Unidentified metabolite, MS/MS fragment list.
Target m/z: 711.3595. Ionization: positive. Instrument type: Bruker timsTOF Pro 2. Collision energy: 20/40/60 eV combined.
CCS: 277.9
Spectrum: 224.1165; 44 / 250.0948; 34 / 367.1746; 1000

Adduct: [2M+Na]+. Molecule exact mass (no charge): 344.1848. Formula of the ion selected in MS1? C36H48N8NaO6+. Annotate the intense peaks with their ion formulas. 367.1746 C18H24N4NaO3+; 250.0948 C13H13N3NaO+; 224.1165 C12H15N3Na+. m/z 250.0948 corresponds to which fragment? C13H13N3NaO+. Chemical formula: C18H24N4O3. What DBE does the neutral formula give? 9. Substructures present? alcohol; urea; benzene ring; pyrazole. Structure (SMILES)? Cc1cc(C)cc(-n2nc(NC(=O)NCC3(O)CCOC3)cc2C)c1.
